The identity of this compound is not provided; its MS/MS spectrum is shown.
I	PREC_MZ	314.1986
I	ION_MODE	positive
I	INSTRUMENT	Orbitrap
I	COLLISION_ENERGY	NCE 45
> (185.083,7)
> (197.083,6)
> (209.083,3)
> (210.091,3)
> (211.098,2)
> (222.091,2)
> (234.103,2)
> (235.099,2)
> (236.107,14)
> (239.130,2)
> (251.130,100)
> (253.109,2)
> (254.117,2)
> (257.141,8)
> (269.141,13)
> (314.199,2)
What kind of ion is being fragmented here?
[M+H]+
What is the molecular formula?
C17H23N5O
Structural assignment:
c12c(nc(CNCC)n1CC(C)(C)O)c(N)nc1ccccc12
Identify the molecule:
Gardiquimod
